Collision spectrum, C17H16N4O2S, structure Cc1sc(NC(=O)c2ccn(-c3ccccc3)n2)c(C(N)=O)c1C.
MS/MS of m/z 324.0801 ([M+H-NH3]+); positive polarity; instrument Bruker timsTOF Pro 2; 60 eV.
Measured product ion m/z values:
74.016 : 3%
77.040 : 8% "C6H5+"
89.040 : 31%
115.042 : 5%
116.050 : 72%
117.060 : 3%
130.031 : 2%
141.049 : 3% "C6H9N2S+"
142.053 : 37% "C9H6N2+"
143.060 : 11% "C9H7N2+"
143.065 : 5% "C6H11N2S+"
171.056 : 100% "C10H7N2O+"
Ion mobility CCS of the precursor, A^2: 175.9
